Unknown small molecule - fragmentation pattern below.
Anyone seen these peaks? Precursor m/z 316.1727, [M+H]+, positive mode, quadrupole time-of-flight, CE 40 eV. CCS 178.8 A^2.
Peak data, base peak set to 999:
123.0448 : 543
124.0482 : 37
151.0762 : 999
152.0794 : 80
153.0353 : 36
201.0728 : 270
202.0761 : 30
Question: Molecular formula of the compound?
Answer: C16H23F2NO3
Question: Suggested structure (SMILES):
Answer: CCOc1cc(CNC2CCC(CO)C2)ccc1OC(F)F
Question: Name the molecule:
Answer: [(1R,3S)-3-({[4-(difluoromethoxy)-3-ethoxyphenyl]methyl}amino)cyclopentyl]methanol
